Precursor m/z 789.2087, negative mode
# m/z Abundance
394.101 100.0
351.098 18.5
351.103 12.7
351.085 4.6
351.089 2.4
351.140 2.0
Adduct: [2M-H]-
Formula: C18H16F3N3O4
Precursor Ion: C36H31F6N6O8-
Smiles: NC(=O)NC(=O)CCNC(=O)c1cccc(Oc2cccc(C(F)(F)F)c2)c1
Instrument: Bruker timsTOF Pro 2
Collision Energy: 20 eV
Ccs: 258.7
